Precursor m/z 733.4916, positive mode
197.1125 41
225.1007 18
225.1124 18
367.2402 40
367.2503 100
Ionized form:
[2M+H]+
Anyone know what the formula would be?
C22H30N4O
Record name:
4-[5-(3-{[ethyl(methyl)amino]methyl}pyrrolidine-1-carbonyl)pyridin-3-yl]-N,N-dimethylaniline
Structure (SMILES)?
CCN(C)CC1CCN(C(=O)c2cncc(-c3ccc(N(C)C)cc3)c2)C1
Instrument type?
Bruker timsTOF Pro 2
Energy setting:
60 eV
Collision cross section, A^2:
281.8
